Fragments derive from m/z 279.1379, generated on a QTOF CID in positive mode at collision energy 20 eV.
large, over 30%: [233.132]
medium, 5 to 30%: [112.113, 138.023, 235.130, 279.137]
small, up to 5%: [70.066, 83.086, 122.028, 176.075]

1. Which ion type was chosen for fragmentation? [M+H]+
2. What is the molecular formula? C11H22N2O4S
3. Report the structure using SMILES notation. CCC1CCN(S(=O)(=O)N(C)C(C)C(=O)O)CC1
4. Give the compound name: 2-{[(4-ethylpiperidin-1-yl)sulfonyl](methyl)amino}propanoic acid
